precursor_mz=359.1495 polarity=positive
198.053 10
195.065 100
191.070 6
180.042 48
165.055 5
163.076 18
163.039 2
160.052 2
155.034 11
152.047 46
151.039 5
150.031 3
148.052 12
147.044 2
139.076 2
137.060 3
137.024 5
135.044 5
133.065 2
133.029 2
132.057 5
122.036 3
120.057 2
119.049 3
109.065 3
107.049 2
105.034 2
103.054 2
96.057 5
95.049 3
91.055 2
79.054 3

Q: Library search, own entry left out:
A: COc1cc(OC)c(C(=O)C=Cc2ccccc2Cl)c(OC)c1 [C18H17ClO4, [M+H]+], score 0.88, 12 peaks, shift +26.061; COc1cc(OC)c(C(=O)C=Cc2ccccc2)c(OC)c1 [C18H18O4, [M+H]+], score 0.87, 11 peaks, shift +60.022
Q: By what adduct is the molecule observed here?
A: [M+H]+
Q: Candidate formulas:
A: C13H22N6O4S (-0.3 ppm), C12H24ClFN4O5 (+0.8 ppm), C11H24FN4O6P (+1.3 ppm), C20H22O6 (+1.6 ppm), C13H20ClFN8O (-2.9 ppm); 40 CHNOPSFCl formulas within 5 ppm
Q: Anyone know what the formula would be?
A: C20H22O6
Q: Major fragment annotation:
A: 195.065 C10H11O4+; 180.042 C9H8O4+; 163.076 C10H11O2+; 152.047 C8H8O3+; 148.052 C9H8O2+
Q: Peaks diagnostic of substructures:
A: 135.044 = methylenedioxybenzyl or methoxybenzoyl
Q: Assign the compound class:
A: Phenylpropanoids and polyketides > Linear 1,3-diarylpropanoids
Q: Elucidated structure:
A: COc1cc(OC)c(C(=O)C=Cc2ccc(OC)c(OC)c2)c(OC)c1
Q: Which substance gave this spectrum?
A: 3,4,2',4',6'-PENTAMETHOXYCHALCONE
Q: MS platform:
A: Orbitrap ID-X
Q: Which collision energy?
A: NCE 60
